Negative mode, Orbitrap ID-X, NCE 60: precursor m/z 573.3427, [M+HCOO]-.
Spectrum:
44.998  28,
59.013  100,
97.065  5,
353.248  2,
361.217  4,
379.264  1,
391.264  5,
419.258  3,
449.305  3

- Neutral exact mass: 528.3451
- Which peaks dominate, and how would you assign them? 391.264 C27H35O2-; 361.217 C25H29O2-; 97.065 C6H9O-; 59.013 C2H3O2-; 44.998 CHO2-
- What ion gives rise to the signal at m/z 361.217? C25H29O2-
- Single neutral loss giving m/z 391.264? C6H14O6
- Diagnostic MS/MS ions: 59.013 = acetate or sugar cross-ring ion
- Deduce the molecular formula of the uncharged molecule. C32H48O6
- Rings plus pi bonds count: 9
- Structural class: Lipids and lipid-like molecules / Prenol lipids
- functional_groups: ester, ketone, alcohol, epoxide, steroid-type tetracycle
- Name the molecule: Alisol C monoacetate
- Propose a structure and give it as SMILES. CC(=O)OC(CC(C)C1=C2CC(O)C3C4(C)CCC(=O)C(C)(C)C4CCC3(C)C2(C)CC1=O)C1OC1(C)C
